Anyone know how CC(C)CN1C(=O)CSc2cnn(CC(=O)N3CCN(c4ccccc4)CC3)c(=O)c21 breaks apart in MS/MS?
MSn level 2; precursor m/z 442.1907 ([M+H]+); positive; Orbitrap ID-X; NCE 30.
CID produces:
tall (>30%): 280.075,252.080
medium (5-30%): 163.123,270.090
